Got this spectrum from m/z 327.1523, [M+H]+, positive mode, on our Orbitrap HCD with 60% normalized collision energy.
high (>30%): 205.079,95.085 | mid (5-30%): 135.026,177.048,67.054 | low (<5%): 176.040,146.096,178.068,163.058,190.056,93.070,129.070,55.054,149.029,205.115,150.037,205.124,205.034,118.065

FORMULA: C19H22N2OS
SMILES: CCc1ccc(-c2csc(NC(=O)C3CC4CCC3C4)n2)cc1
NAME: N-[4-(4-ethylphenyl)-1,3-thiazol-2-yl]bicyclo[2.2.1]heptane-2-carboxamide
